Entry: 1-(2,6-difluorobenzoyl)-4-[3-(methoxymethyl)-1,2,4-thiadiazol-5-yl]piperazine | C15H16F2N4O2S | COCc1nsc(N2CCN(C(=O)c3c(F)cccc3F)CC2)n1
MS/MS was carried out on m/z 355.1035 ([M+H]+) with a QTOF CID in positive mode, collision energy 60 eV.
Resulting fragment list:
71.990/13.7|83.060/3.7 (C4H7N2+)|113.020/15.8 (C6H3F2+)|141.015/100.0 (C7H3F2O+)|210.073/4.6 (C11H10F2NO+)
